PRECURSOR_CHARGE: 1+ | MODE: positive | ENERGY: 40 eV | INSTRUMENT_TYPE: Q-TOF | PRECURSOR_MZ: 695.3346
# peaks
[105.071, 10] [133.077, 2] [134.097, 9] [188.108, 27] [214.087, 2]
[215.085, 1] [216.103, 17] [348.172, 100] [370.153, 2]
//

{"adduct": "[2M+H]+", "neutral_mass": "347.1634", "formula": "C21H21N3O2", "precursor_ion": "C42H43N6O4+", "fragments": "348.172 C21H22N3O2+; 188.108 C12H14NO+; 134.097 C9H12N+; 105.071 C8H9+", "smiles": "Cc1ccc(-c2noc(C3CC(=O)N(CCc4ccccc4)C3)n2)cc1"}
